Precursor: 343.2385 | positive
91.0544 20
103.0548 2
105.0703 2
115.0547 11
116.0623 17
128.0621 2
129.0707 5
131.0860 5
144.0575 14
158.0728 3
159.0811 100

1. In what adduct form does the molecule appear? [M+H]+
2. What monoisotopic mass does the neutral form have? 342.2307
3. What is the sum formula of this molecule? C21H30N2O2
4. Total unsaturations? 8
5. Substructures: secondary amine, tertiary amine, benzene ring, piperidine, furan
6. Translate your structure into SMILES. Cc1cc2cc(CNC3CCN(CC4CCOC4)CC3)oc2cc1C
7. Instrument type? Bruker timsTOF Pro 2
8. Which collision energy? 60 eV
9. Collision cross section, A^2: 182.7
